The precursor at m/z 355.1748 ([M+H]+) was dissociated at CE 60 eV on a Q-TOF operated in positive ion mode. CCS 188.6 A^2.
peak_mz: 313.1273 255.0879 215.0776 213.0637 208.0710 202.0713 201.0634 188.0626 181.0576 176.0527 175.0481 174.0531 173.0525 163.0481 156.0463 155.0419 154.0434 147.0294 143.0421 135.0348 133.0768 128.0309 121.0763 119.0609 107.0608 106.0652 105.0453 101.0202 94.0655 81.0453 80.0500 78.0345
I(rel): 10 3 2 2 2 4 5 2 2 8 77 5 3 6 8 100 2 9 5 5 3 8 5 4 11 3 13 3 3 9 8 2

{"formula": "C17H21F3N4O", "rdbe": "8", "groups": "alcohol, aniline nitrogen, pyridine, pyrrolidine, pyrazole, trifluoromethyl", "smiles": "C(O)C1CN(c2ccnc(C(F)(F)F)c2)CC1c1cnn(C(C)C)c1"}
